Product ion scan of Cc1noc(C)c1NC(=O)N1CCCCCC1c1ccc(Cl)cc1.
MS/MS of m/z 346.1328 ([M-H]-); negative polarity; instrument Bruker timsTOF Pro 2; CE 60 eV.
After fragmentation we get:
mz & INTENSITY [%] & ion \\
70.030 & 70 & C3H4NO- \\
97.017 & 24 &  \\
97.041 & 9 & C4H5N2O- \\
98.025 & 7 &  \\
109.041 & 24 & C5H5N2O- \\
110.052 & 5 &  \\
111.002 & 100 & C6H4Cl- \\
123.020 & 18 & C5H3N2O2- \\
123.025 & 4 &  \\
138.042 & 10 &  \\
138.048 & 5 &  \\
